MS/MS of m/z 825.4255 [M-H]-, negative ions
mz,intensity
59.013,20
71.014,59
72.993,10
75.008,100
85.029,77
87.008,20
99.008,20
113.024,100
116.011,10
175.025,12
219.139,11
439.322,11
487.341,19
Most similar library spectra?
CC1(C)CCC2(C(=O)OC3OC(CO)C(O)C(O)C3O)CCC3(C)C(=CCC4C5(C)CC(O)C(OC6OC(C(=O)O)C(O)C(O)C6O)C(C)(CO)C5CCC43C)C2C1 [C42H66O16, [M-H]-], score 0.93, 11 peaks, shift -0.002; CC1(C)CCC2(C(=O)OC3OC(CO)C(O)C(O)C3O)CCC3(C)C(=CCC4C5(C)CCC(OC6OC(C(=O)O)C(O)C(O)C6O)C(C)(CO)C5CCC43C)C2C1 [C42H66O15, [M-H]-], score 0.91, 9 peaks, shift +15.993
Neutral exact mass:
826.4351
Composition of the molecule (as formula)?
C42H66O16
Major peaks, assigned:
113.024 C5H5O3-; 85.029 C4H5O2-; 75.008 C2H3O3-
Peaks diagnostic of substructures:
175.025 = glucuronate minus water; 113.024 = hexuronic-acid or hexose ring fragment; 59.013 = acetate or sugar cross-ring ion
How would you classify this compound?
Terpene glycosides
What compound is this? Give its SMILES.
CC1(C)CCC2(C(=O)OC3OC(CO)C(O)C(O)C3O)CCC3(C)C(=CCC4C5(C)CCC(OC6OC(C(=O)O)C(O)C(O)C6O)C(CO)(CO)C5CCC43C)C2C1
Name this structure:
Hexopyranose, 1-O-[(3beta,5xi,9xi)-3-(hexopyranuronosyloxy)-23,24-dihydroxy-28-oxoolean-12-en-28-yl]-
Which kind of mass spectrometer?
Orbitrap ID-X
Which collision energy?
NCE 45
